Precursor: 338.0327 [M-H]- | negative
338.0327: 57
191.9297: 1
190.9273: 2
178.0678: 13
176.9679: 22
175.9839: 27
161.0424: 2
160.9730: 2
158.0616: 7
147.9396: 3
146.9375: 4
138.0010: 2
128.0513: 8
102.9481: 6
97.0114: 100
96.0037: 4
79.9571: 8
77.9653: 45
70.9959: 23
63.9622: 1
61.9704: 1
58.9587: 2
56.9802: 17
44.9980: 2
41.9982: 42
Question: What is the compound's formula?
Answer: C12H15F2NO4S2
Question: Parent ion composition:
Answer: C12H14F2NO4S2-
Question: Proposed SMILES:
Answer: S(=O)(=O)(NC(=O)C(F)(F)C1CCOCC1)c1sccc1C
Question: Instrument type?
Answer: Orbitrap ID-X, MSn scans merged into one pseudo-MS2
Question: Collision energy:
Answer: merged NCE 20/40/45/60
